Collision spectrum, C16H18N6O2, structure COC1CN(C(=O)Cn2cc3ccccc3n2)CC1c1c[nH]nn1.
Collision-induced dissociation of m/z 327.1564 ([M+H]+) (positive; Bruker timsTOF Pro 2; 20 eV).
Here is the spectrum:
  [327.157,1000] = C16H19N6O2+
  [299.151,173]
  [188.083,48] = C10H10N3O+
  [181.098,38]
  [169.109,38] = C7H13N4O+
  [163.087,43]
  [159.056,110] = C9H7N2O+
  [153.103,95]
  [149.072,77]
  [131.061,497] = C8H7N2+
  [119.061,32] = C7H7N2+
  [107.061,239] = C6H7N2+
Collision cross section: 173.3
